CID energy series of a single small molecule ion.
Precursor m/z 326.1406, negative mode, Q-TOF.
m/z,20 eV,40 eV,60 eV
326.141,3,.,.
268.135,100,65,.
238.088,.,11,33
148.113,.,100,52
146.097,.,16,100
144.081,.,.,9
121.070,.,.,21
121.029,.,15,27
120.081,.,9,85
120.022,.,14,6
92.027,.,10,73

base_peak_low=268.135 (C17H18NO2-); base_peak_high=146.097 (C10H12N-)
Adduct	[M-H]-
Fragments	268.135 C17H18NO2-, 238.088 C15H12NO2-, 148.113 C10H14N-, 146.097 C10H12N-, 121.029 C7H5O2-, 120.081 C8H10N-, 120.022 C7H4O2-, 92.027 C6H4O-
Formula	C19H21NO4
Smiles	CCN(C(=O)c1ccc(OCC(=O)O)cc1)c1cc(C)cc(C)c1
